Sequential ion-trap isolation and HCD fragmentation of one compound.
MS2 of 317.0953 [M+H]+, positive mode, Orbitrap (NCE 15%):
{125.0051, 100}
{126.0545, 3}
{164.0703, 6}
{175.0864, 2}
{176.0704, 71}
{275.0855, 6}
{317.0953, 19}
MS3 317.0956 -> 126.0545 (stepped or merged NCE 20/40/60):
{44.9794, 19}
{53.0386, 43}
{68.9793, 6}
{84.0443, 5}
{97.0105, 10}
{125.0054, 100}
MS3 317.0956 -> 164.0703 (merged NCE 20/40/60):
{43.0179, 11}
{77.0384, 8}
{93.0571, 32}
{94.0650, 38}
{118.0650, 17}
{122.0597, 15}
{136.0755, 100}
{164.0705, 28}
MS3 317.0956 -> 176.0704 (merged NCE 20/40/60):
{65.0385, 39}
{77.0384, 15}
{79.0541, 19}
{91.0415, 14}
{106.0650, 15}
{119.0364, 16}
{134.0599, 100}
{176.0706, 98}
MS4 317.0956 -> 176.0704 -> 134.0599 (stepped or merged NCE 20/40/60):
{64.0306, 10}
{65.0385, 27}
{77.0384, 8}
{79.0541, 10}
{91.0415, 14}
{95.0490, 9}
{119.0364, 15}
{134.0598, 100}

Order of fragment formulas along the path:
C16H17N2O3S+ -(C10H9NOS)-> C6H8NO2+
C16H17N2O3S+ -(C7H7NOS)-> C9H10NO2+
C16H17N2O3S+ -(C6H7NOS)-> C10H10NO2+ -(C2H2O)-> C8H8NO+
What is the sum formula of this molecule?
C16H16N2O3S
Resolved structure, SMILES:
Cc1csc(C(=O)NCc2ccc(-c3c(C)noc3C)o2)c1
